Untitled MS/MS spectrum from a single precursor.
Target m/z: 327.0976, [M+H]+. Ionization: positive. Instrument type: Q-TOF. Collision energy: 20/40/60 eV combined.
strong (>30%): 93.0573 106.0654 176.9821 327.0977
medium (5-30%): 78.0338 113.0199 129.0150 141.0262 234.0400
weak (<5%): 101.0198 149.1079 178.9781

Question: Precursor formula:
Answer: C15H17F2N2O2S+
Question: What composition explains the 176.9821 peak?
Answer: C6H3F2O2S+
Question: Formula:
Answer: C15H16F2N2O2S
Question: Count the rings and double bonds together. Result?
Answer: 8
Question: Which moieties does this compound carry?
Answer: sulfonamide; benzene ring; pyridine; aryl fluoride
Question: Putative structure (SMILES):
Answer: CCN(CCc1ccccn1)S(=O)(=O)c1c(F)cccc1F
